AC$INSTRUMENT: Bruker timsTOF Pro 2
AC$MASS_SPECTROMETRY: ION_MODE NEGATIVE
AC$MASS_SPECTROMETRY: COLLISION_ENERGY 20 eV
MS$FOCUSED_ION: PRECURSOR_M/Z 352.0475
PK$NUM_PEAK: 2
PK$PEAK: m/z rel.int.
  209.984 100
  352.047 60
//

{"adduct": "[M-H]-", "candidate_formulas": "C13H14F3NO5S (+0.8 ppm), C10H22Cl2FN3OS2 (-5.0 ppm), C14H13F2N5S2 (-9.3 ppm); 118 CHNOPSFCl formulas within 10 ppm", "formula": "C13H14F3NO5S", "smiles": "O=C(O)C1(CNS(=O)(=O)c2cc(F)c(F)c(F)c2)CCOCC1"}
